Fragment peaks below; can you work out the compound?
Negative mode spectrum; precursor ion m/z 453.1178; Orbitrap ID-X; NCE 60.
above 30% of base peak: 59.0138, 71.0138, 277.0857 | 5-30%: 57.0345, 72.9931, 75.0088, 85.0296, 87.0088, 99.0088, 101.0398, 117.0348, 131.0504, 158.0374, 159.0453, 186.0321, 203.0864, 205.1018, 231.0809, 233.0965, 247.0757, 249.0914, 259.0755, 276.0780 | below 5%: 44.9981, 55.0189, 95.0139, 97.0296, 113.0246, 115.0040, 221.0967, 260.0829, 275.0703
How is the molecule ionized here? [M-H]-
Major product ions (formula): 277.0857 C18H13O3-; 71.0138 C3H3O2-; 59.0138 C2H3O2-
Annotate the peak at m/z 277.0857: C18H13O3-
Losses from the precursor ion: C6H8O6 (an anhydro-hexuronic acid) to 277.0857
Characteristic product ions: 59.0138 = acetate or sugar cross-ring ion
Provide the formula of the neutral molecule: C24H22O9
Double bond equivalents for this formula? 14
What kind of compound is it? Terphenyls
Which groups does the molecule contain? carboxylic acid; phenol; alcohol; glycoside; benzene ring
Substance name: Echoside C
In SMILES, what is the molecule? c1cccc(-c2c(O)cc(-c3ccccc3)c(OC3OC(C(=O)O)C(O)C(O)C3O)c2O)c1
